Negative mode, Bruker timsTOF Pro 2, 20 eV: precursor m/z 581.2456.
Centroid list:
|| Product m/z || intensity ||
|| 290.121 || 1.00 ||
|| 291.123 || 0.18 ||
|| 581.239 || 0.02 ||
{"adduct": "[2M-H]-", "neutral_mass": "291.1271", "formula": "C16H18FNO3", "precursor_ion": "C32H35F2N2O6-"}
